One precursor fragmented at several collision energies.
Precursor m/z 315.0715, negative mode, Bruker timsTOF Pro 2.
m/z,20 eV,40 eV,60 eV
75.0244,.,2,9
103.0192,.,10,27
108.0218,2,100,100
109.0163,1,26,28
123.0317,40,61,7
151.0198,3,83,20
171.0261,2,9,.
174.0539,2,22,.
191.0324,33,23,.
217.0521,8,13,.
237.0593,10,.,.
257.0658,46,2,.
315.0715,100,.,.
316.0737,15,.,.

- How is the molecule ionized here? [M-H]-
- Which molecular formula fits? C12H11F3N4O3
- Give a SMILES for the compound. O=C(COc1ccccc1OCC(F)(F)F)Nc1nnc[nH]1
